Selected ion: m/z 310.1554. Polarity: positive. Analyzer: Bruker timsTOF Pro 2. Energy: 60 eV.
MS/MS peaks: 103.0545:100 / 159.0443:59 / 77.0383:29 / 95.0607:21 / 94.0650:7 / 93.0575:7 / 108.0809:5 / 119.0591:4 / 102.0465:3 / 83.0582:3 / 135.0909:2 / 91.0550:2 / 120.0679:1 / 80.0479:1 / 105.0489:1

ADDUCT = [M+H]+
DIAGNOSTIC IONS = 77.0383 = phenyl
FORMULA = C18H19N3O2
SMILES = n1cc(C2CCCN2C(=O)c2cc3cc(C)ccc3o2)cn1C
